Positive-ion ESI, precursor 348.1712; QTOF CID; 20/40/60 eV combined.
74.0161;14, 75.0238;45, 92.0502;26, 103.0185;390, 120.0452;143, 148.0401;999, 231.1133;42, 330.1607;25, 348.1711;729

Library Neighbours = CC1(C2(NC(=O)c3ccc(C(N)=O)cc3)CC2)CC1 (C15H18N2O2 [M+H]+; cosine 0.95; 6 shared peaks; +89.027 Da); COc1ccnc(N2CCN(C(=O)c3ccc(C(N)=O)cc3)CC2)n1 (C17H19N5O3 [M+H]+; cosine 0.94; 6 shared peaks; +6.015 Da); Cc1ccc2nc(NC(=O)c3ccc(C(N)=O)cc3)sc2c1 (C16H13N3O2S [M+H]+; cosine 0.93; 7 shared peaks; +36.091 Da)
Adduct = [M+H]+
Candidate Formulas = C21H21N3O2 (+1.6 ppm), C16H27FNO4P (-6.5 ppm), C12H28F2N3O2PS (+9.0 ppm), C17H17N9 (+9.3 ppm); 51 CHNOPSFCl formulas within 10 ppm
Formula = C21H21N3O2
Smiles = NC(=O)c1ccc(C(=O)N2CCC(c3cc4ccccc4[nH]3)CC2)cc1
